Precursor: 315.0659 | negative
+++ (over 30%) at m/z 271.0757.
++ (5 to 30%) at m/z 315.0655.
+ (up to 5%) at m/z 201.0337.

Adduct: [M-H]-
Candidate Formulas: C12H16N2O6S (+0.9 ppm), C11H21ClO6S (-4.9 ppm), C9H15ClF2N4O4 (-5.7 ppm), C8H15F3N6S2 (-6.3 ppm), C12H19ClF2O3S (+6.4 ppm); 77 CHNOPSFCl formulas within 10 ppm
Formula: C12H16N2O6S
Fragments: 271.0757 C11H15N2O4S-
Neutral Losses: CO2 (carbon dioxide) to 271.0757
Smiles: CCOc1ccc(S(=O)(=O)N2CCOC(C(=O)O)C2)cn1
Instrument: Bruker timsTOF Pro 2
Collision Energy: stepped 20/40/60 eV
Ccs: 168.9
